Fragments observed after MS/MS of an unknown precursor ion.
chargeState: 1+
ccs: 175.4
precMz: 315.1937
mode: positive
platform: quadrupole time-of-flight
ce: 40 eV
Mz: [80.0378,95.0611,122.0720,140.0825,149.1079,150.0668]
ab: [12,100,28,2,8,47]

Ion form [M+H]+; neutral M computed as 315.1937 - 1.0073 = 314.1864.
Elemental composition C16H22N6O (+2.9 ppm, RDBE 9), picked from 23 formulas within 10 ppm.
Going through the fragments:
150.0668 C7H8N3O+, loss of C9H15N3
149.1079 C9H13N2+, loss of C7H10N4O
122.0720 C6H8N3+, loss of C10H15N3O
95.0611 C5H7N2+, loss of C11H16N4O
80.0378 C4H4N2+, loss of C12H19N4O
Formula C16H22N6O - structure CN(C)c1cnc(C(=O)N2CCCCC2c2cnn(C)c2)cn1.
